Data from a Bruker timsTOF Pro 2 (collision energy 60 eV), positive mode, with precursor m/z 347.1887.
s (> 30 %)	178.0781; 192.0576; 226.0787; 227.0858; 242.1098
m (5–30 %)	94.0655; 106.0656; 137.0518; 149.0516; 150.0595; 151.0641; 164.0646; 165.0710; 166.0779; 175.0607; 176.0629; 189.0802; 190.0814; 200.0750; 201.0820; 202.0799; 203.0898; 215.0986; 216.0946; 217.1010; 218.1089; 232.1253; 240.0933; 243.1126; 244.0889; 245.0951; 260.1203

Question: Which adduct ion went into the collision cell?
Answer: [M+H]+
Question: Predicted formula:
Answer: C18H23FN4O2
Question: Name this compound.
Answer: 4-fluoro-1-methyl-2-[(3S,4S)-3-methyl-4-(morpholine-4-carbonyl)pyrrolidin-1-yl]-1H-1,3-benzodiazole
Question: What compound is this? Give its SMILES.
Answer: C1C(C(=O)N2CCOCC2)C(C)CN1c1nc2c(F)cccc2n1C
